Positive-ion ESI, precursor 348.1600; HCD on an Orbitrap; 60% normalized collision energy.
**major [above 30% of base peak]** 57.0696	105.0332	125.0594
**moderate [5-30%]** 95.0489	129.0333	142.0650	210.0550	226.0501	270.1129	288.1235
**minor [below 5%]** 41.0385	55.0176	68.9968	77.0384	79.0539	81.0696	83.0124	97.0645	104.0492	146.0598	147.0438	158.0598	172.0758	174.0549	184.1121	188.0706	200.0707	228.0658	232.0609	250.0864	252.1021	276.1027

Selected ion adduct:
[M+H]+
Neutral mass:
347.1521
Which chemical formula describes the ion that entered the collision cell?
C22H22NO3+
Dominant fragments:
270.1129 C16H16NO3+; 250.0864 C16H12NO2+; 226.0501 C13H8NO3+; 210.0550 C13H8NO2+; 184.1121 C13H14N+; 142.0650 C10H8N+; 105.0332 C7H5O+; 57.0696 C4H9+
The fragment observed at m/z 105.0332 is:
C7H5O+
From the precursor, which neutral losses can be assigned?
C6H6 (benzene) to 270.1129
Which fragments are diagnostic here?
105.0332 = benzoyl; 57.0696 = butyl cation
Molecular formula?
C22H21NO3
Sum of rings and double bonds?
13
Structural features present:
ketone, phenol, benzene ring, pyridine
Annotated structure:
CCCCc1c(O)[nH]c(-c2ccccc2)c(C(=O)c2ccccc2)c1=O
